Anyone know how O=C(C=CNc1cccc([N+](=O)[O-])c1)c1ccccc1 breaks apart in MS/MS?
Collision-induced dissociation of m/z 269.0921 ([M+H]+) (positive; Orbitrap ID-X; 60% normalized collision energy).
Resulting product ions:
+++ > 30 %: 95.0487 105.0331 117.0569 145.0519. ++ 5–30 %: 77.0382 118.0647 133.0518 134.0596 144.0440 146.0597 149.0343 177.0419 204.0808 222.0914. + ≤ 5 %: 90.0460 91.0538 103.0412 116.0490 206.0963 223.0993.
